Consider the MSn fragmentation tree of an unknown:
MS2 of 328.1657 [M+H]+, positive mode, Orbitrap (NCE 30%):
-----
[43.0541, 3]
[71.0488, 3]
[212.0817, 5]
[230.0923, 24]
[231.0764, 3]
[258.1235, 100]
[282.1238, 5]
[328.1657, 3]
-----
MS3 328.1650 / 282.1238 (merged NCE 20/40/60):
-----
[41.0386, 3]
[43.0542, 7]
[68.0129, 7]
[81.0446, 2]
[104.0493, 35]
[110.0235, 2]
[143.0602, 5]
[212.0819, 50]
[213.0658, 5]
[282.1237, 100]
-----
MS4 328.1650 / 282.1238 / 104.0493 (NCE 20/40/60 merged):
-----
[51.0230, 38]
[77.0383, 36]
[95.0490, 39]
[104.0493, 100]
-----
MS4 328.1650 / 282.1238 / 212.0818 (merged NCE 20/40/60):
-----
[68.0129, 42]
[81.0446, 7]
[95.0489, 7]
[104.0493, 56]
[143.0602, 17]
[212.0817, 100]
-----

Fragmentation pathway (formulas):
C18H22N3O3+, minus C2H6O gives C16H16N3O2+, minus C4H6O gives C12H10N3O+
Q: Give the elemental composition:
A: C18H21N3O3
Q: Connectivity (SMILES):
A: CCOC(=O)c1c(C)nc(-c2ccccc2)nc1NC(=O)C(C)C
Q: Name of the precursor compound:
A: ethyl 4-(isobutyrylamino)-6-methyl-2-phenyl-5-pyrimidinecarboxylate
